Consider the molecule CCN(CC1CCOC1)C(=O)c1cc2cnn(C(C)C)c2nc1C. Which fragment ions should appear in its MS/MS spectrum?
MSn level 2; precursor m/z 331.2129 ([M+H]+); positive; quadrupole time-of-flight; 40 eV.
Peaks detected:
105.0448 Th, 2 / 132.0563 Th, 21 = C7H6N3+ / 160.0514 Th, 100 = C8H6N3O+ / 162.0669 Th, 30 = C8H8N3O+ / 174.1032 Th, 3 = C10H12N3+ / 202.0982 Th, 36 = C11H12N3O+ / 204.1130 Th, 6 = C11H14N3O+ / 289.1665 Th, 6 = C15H21N4O2+
CCS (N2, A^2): 180.8
